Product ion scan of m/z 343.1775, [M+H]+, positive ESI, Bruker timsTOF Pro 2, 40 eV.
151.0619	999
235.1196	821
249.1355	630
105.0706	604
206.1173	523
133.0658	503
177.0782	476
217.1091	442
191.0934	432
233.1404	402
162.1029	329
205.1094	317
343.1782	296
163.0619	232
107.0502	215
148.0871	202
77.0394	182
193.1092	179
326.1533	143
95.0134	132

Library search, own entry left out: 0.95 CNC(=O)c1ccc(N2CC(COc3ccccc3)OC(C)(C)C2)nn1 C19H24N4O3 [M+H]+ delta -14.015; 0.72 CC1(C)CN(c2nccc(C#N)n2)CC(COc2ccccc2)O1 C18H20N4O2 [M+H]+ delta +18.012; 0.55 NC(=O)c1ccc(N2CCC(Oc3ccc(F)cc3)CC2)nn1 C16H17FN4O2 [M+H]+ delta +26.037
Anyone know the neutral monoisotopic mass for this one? 342.1692
What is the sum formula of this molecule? C18H22N4O3
Structure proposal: O=C(N)c1ccc(N2CC(COc3ccccc3)OC(C)(C)C2)nn1
